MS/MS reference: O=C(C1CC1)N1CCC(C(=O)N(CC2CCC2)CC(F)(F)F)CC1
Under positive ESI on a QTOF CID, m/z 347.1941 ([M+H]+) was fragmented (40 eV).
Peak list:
strong (>30%): 112.0761 [C6H10NO+]
medium (5-30%): 69.0337 [C4H5O+] 84.0809 [C5H10N+] 152.1074 [C9H14NO+] 279.1682 [C13H22F3N2O+]
weak (<5%): 94.0655 [C6H8N+] 110.0604 [C6H8NO+]
